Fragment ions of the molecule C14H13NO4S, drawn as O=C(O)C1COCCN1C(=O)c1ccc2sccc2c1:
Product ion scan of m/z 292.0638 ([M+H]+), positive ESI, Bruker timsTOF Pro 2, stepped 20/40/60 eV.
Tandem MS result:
89.0387 16
133.0111 64 C8H5S+
135.0071 3
161.0061 100 C9H5OS+
163.0014 6
Ion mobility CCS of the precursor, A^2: 163.9
